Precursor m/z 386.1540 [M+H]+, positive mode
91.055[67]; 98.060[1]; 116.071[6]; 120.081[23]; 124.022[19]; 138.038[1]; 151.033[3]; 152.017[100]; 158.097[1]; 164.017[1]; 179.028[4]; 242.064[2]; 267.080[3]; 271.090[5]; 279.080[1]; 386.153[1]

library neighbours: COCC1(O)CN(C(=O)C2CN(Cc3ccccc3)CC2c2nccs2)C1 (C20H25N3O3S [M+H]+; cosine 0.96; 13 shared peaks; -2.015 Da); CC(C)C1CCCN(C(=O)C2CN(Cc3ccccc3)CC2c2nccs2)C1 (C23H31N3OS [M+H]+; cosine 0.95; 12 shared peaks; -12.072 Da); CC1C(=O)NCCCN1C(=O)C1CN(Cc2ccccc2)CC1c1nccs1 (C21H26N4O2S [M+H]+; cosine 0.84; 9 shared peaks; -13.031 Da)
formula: C20H23N3O3S
smiles: O=C(O)C1CCN(C(=O)C2CN(Cc3ccccc3)CC2c2nccs2)C1
name: rac-1-[(3R,4R)-1-benzyl-4-(1,3-thiazol-2-yl)pyrrolidine-3-carbonyl]pyrrolidine-3-carboxylic acid
instrument: Bruker timsTOF Pro 2
collision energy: 40 eV
ccs: 190.5
